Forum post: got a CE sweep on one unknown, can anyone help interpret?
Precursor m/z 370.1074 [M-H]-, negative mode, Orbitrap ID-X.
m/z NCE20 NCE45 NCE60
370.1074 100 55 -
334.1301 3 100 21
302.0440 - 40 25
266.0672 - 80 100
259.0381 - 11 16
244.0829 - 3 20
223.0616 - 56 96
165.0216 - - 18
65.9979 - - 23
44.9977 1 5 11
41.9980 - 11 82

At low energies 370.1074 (C18H17ClN5O2-) dominates the spectrum; 266.0672 (C13H8N5O2-) does so at high energies.
{"formula": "C18H18ClN5O2", "smiles": "O=c1[nH]c2nc(NCc3ccccc3Cl)ncc2c(=O)n1C1CCCC1"}
